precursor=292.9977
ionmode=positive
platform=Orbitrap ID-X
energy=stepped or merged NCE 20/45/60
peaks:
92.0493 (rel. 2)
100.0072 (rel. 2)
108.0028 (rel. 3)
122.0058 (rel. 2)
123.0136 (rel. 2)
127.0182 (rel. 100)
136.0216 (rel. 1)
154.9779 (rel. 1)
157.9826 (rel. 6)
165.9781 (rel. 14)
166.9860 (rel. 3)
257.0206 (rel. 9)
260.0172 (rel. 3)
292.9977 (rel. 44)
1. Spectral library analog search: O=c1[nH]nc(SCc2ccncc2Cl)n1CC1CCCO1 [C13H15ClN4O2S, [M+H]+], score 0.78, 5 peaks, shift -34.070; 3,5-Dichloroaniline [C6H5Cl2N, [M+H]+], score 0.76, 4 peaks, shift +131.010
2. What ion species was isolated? [M+H]+
3. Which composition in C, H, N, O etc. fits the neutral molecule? C13H9ClN2S2
4. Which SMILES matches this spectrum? Nc1ccc(Sc2nc3ccccc3s2)c(Cl)c1
